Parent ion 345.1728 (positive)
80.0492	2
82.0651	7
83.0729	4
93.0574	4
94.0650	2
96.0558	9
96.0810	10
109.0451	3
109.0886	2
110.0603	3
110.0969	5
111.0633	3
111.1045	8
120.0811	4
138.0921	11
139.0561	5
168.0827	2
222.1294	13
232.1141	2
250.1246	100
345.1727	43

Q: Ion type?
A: [M+H]+
Q: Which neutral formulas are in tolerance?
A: C18H21FN4O2 (+1.9 ppm), C15H25ClF4N2 (+3.7 ppm), C16H20F4N4 (+9.0 ppm), C9H25ClN8O4 (-9.3 ppm), C17H29ClN2OS (-9.8 ppm); 56 CHNOPSFCl formulas within 10 ppm
Q: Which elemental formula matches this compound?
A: C18H21FN4O2
Q: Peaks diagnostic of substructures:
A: 109.0451 = fluorobenzyl
Q: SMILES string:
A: O=C(Nc1ncccn1)C1CCN(CCOc2cccc(F)c2)CC1
Q: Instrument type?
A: Bruker timsTOF Pro 2
Q: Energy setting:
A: stepped 20/40/60 eV
Q: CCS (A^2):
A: 183.4
